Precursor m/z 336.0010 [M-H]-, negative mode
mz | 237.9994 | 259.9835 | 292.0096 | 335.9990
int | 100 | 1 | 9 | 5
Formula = C14H11NO5S2
Fragments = 292.0096 C13H10NO3S2-; 237.9994 C10H8NO2S2-
Neutral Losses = CO2 (carbon dioxide) to 292.0096
Class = Organoheterocyclic compounds / Bi- and oligothiophenes
Smiles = COC(=O)c1sc(-c2cccs2)cc1NC(=O)C=CC(=O)O
Instrument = Orbitrap ID-X
Collision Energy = NCE 15
